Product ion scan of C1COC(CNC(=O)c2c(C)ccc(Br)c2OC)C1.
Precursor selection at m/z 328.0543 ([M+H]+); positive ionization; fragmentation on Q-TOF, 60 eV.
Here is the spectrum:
[77.0394,32]
[89.0394,47]
[90.0470,79]
[91.0546,44]
[105.0341,29]
[119.0493,4]
[120.0571,7]
[133.0290,63]
[155.9568,5]
[168.9650,59]
[182.9443,31]
[183.9519,38]
[211.9472,100]
[226.9701,15]
